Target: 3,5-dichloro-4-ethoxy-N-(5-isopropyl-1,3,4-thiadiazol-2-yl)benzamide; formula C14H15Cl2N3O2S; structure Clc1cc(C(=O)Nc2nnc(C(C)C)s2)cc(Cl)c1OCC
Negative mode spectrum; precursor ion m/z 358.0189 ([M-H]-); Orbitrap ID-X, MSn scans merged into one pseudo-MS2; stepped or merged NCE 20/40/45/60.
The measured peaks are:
86.0036,0.10
141.0361,0.13 <C5H7N3S->
148.9673,0.12
156.9491,0.60 <C6HCl2N->
159.9488,0.09 <C6H2Cl2O->
184.9439,1.00 <C7HCl2NO->
218.9078,0.29
227.9495,0.67
232.9108,0.10
256.9885,0.84
358.0179,0.91 <C14H14Cl2N3O2S->
